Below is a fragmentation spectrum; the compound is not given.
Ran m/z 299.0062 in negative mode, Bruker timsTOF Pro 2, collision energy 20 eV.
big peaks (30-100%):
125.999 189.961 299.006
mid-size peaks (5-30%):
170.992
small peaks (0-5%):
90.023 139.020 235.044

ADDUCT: [M-H]-
PRECURSOR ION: C12H9ClFN2O2S-
FRAGMENTS: 189.961 C5H3ClN2O2S-; 170.992 C7H4FO2S-; 90.023 C5H2N2-
FORMULA: C12H10ClFN2O2S
GROUPS: aniline nitrogen, sulfonamide, benzene ring, pyridine, aryl fluoride, aryl chloride
SMILES: O=S(=O)(Cc1cccc(F)c1)Nc1cc(Cl)ccn1
